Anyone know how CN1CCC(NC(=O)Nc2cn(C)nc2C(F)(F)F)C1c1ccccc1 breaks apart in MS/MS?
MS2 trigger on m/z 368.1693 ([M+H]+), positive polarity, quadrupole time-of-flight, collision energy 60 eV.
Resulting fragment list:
strong (>30%): 160.1128 117.0706 115.0548 129.0701 [C10H9+] 158.0972 91.0549
medium (5-30%): 128.0625 134.0971 144.0812 [C10H10N+] 120.0813 [C8H10N+] 172.0323 [C6H4F2N3O+] 103.0549 145.0885 143.0739 117.0586 127.0548 [C10H7+] 118.0654 [C8H8N+] 130.0654 [C9H8N+] 77.0394 131.0862
CCS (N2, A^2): 183.3
